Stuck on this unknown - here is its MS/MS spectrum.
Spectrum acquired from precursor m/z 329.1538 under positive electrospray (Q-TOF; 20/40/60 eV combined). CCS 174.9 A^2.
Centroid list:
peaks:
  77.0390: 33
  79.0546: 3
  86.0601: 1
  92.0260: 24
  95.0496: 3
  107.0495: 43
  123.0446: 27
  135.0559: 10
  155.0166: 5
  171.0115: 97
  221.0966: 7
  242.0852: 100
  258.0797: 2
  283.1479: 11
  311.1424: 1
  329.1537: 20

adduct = [M+H]+
neutral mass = 328.1457
precursor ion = C15H25N2O4S+
formula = C15H24N2O4S
rdbe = 5
groups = amide; methoxy; sulfonamide; benzene ring
smiles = C(=O)(C(NS(=O)(=O)c1ccc(OC)cc1)C(C)C)N(C)CC
name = (2S)-N-ethyl-2-(4-methoxybenzenesulfonamido)-N,3-dimethylbutanamide
